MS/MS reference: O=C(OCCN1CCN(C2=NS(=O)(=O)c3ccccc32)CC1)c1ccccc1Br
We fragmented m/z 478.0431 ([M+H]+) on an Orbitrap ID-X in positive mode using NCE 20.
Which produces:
478.0429	97
278.0957	999
226.9703	51
182.9440	135
